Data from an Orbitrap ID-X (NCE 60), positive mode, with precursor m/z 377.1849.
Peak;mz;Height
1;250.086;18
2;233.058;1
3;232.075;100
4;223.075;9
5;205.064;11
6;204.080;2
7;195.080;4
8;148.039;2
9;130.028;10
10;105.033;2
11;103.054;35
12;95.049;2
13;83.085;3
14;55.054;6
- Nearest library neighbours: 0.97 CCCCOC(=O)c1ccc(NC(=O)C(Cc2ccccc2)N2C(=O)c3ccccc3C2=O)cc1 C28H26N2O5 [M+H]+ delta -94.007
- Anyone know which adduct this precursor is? [M+H]+
- Which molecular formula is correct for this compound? C23H24N2O3
- Total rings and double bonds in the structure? 13
- Present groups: amide, imide, benzene ring
- Proposed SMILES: O=C(NC1CCCCC1)C(Cc1ccccc1)N1C(=O)c2ccccc2C1=O
- Title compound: N-cyclohexyl-2-(1,3-dioxo-1,3-dihydro-2H-isoindol-2-yl)-3-phenylpropanamide
